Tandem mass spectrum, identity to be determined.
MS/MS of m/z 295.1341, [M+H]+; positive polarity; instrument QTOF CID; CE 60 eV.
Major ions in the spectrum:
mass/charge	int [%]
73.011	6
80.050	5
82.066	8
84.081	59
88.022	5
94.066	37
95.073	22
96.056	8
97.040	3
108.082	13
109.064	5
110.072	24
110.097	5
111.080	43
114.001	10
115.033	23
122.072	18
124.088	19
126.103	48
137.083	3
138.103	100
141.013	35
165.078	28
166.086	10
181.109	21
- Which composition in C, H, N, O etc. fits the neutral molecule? C12H18N6OS
- 2D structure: Cc1csc(NC(=O)NCc2nnc(C(C)C)n2C)n1
- Library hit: 1-(4-methyl-1,3-thiazol-2-yl)-3-{[4-methyl-5-(propan-2-yl)-4H-1,2,4-triazol-3-yl]methyl}urea
